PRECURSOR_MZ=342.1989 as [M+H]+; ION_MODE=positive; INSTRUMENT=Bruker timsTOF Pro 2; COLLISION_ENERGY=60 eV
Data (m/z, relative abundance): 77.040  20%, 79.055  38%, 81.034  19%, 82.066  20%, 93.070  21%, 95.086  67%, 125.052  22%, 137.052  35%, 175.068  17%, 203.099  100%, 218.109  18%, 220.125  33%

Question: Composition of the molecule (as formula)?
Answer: C20H24FN3O
Question: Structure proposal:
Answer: C1CCCC2C1C2C(=O)N1CCC(c2nc3c(F)cccc3[nH]2)CC1
